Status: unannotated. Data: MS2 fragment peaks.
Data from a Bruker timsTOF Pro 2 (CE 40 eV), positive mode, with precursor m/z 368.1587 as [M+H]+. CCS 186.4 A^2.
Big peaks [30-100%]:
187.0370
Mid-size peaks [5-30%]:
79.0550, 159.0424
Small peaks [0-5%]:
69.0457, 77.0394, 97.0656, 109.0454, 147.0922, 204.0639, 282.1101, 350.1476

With [M+H]+ as the ion type, we get M = 368.1587 - 1.0073 = 367.1514.
Q: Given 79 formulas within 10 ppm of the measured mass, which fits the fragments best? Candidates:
C18H20F3N3O2 +1.8 ppm, 100%
C16H17N9O2 +2.5 ppm, 99%
C20H21N3O4 -4.9 ppm, 99%
C21H19F2N3O +4.9 ppm, 100%
C18H20F3N3O2 and C21H19F2N3O tie on the fragments. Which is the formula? C18H20F3N3O2 (+1.8 ppm, RDBE 9).
Product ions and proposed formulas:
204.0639 C9H9F3NO+, loss of C9H12N2O
187.0370 C9H6F3O+, loss of C9H15N3O
159.0424 C8H6F3+, loss of C10H15N3O2
Fragment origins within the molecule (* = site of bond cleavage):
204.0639 *NC(=O)c1ccc(C)c(C(F)(F)F)c1
187.0370 *C(=O)c1ccc(C)c(C(F)(F)F)c1
159.0424 *c1ccc(C)c(C(F)(F)F)c1
The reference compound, Cc1ccc(C(=O)NC2CC(Cn3cccn3)CC2O)cc1C(F)(F)F, has the formula C18H20F3N3O2.
